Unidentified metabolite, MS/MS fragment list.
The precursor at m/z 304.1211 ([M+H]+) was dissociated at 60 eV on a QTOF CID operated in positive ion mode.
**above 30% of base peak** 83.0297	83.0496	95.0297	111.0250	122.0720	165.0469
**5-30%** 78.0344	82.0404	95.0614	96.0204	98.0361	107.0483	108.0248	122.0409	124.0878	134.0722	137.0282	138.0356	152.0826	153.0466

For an [M+H]+ ion, the uncharged species has mass 304.1211 - 1.0073 = 303.1138 Da.
formula_candidates=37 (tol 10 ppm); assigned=C14H14FN5O2; error=+2.2 ppm; rdbe=10
Fragment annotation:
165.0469 C8H6FN2O+, loss of C6H9N3O
153.0466 C7H6FN2O+, loss of C7H9N3O
138.0356 C7H5FNO+, loss of C7H10N4O
108.0248 C6H3FN+, loss of C8H12N4O2
83.0496 C5H7O+, loss of C9H8FN5O
82.0404 C3H4N3+, loss of C11H11FN2O2
Compound: Fc1ccc2oc(NCC3CCOC3c3ncn[nH]3)nc2c1; Formula: C14H14FN5O2
